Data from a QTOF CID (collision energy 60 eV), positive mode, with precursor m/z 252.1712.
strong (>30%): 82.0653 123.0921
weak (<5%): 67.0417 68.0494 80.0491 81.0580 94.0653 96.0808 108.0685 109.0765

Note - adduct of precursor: [M+H]+. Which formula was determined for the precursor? C13H22N3O2+. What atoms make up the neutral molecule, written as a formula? C13H21N3O2. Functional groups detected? amide, pyrazole. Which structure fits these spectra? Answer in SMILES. Cc1nn(C)c(C)c1CC(=O)NCC1CCCO1.
